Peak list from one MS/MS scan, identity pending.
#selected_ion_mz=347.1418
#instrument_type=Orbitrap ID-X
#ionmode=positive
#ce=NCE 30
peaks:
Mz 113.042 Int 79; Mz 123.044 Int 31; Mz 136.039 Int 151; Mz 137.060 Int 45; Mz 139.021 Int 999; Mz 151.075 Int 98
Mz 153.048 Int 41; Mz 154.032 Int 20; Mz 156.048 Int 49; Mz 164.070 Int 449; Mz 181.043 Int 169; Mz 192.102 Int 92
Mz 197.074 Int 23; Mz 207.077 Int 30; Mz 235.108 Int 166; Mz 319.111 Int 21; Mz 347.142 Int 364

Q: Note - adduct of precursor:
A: [M+H]+
Q: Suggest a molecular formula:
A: C18H22N2O3S
Q: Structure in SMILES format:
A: CCOc1ccc(C=NNC(=O)c2csc(C)c2C)c(OCC)c1
